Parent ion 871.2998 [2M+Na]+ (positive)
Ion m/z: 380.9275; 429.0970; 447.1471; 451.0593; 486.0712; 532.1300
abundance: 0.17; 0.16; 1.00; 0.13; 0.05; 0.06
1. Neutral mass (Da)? 424.1569
2. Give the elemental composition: C22H24N4O3S
3. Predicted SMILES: O=S(C)(=O)Cc1nc2ccccc2n1CC(=O)NCCCn1ccc2ccccc21
4. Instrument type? Bruker timsTOF Pro 2
5. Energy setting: 20/40/60 eV combined
6. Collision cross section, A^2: 272.5
